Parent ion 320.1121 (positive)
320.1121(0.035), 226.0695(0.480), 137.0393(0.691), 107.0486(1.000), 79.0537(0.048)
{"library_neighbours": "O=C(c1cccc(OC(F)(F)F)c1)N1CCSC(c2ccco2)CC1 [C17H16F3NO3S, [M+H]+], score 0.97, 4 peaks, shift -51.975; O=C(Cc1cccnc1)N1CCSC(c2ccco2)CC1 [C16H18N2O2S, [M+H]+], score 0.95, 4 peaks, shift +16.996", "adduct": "[M+H]+", "formula": "C17H18FNO2S", "precursor_ion": "C17H19FNO2S+", "groups": "amide, thioether, benzene ring, furan, aryl fluoride", "smiles": "c1(C(=O)N2CCSC(c3ccco3)CC2)ccc(C)c(F)c1", "instrument": "Orbitrap ID-X", "collision_energy": "NCE 20%"}
